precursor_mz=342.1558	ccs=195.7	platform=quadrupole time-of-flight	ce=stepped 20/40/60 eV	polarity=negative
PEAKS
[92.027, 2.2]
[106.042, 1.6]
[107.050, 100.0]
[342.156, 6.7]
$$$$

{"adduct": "[M-H]-", "neutral_mass": "343.1644", "candidate_formulas": "C10H26N5O6P (+2.9 ppm), C17H21N5O3 (-4.0 ppm), C15H26N3O4P (-8.8 ppm), C15H26ClN5S (+9.7 ppm); 41 CHNOPSFCl formulas within 10 ppm", "formula": "C17H21N5O3", "class": "Organoheterocyclic compounds > Imidazopyrimidines", "smiles": "Cc1cccc(OCCNc2nc3c(c(=O)n(C)c(=O)n3C)n2C)c1"}
